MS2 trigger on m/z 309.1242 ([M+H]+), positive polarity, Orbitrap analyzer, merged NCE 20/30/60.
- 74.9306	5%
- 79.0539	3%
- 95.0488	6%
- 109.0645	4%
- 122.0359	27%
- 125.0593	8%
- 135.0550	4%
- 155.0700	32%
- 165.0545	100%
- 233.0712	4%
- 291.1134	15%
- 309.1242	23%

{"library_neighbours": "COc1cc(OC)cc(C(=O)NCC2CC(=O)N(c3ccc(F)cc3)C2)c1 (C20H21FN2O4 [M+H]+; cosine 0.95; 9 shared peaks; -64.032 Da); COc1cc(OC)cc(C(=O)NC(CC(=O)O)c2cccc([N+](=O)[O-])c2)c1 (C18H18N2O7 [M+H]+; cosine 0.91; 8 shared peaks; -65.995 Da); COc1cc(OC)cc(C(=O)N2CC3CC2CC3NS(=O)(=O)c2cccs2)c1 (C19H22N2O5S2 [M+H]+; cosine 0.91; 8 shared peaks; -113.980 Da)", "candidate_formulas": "C11H16N8OS (+0.5 ppm), C12H21ClF4O2 (+1.0 ppm), C18H16N2O3 (+2.7 ppm), C6H16F4N8S (+4.7 ppm); 24 CHNOPSFCl formulas within 5 ppm", "formula": "C18H16N2O3", "neutral_losses": "H2O (water) to 291.1134", "smiles": "c1cnc2c(NC(=O)c3cc(OC)cc(OC)c3)cccc2c1"}
